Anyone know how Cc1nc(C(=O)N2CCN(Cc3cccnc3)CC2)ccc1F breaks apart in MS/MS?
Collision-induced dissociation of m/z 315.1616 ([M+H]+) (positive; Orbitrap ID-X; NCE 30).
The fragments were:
92.0492 8
94.0649 100
156.0452 2
181.0771 16
207.0927 4
222.1037 24
272.1195 10
